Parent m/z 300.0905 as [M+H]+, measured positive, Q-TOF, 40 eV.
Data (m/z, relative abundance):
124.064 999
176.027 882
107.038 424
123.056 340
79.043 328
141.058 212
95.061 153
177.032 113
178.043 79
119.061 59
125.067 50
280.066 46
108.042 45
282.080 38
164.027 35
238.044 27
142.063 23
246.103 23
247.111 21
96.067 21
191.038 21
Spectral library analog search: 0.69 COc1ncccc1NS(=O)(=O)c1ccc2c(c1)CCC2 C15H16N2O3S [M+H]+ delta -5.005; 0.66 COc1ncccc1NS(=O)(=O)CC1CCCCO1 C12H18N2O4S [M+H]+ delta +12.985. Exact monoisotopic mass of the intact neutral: 299.0825. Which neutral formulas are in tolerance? C9H13F4N5S (+1.5 ppm), C16H14ClN3O (+2.3 ppm), C19H10FN3 (-8.9 ppm); 39 CHNOPSFCl formulas within 10 ppm. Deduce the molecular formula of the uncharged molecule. C16H14ClN3O. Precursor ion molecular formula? C16H15ClN3O+. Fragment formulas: 176.027 C10H7ClN+, 123.056 C6H7N2O+, 79.043 C5H5N+. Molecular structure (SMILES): OCc1ccncc1NCc1cc(Cl)cc2cccnc12.
